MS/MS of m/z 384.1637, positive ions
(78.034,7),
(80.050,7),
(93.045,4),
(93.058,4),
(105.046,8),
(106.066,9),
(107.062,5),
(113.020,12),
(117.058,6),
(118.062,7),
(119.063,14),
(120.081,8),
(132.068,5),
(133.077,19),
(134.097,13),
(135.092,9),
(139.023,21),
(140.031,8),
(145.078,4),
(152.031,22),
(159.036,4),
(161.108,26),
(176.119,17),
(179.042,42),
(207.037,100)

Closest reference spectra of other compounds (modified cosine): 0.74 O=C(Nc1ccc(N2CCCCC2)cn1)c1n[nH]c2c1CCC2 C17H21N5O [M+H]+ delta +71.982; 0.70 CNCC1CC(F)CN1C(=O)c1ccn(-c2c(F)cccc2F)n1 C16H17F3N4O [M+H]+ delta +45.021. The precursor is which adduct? [M+H]+. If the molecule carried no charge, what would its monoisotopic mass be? 383.1558. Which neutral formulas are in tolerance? C14H27ClFN5O2S (+1.6 ppm), C20H19F2N5O (+1.7 ppm), C12H23F2N7O3S (+3.4 ppm), C13H30N5O2PS2 (-3.7 ppm), C18H21N7OS (+9.4 ppm); 87 CHNOPSFCl formulas within 10 ppm. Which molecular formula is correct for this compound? C20H19F2N5O. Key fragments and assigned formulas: 207.037 C10H5F2N2O+, 179.042 C9H5F2N2+, 176.119 C10H14N3+, 161.108 C10H13N2+, 113.020 C6H3F2+, 93.045 C5H5N2+, 80.050 C5H6N+. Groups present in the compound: amide, benzene ring, pyridine, piperidine, pyrazole, aryl fluoride. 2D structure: O=C(Nc1ccc(N2CCCCC2)cn1)c1ccn(-c2c(F)cccc2F)n1. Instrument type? Bruker timsTOF Pro 2. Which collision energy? 60 eV. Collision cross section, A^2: 197.7.
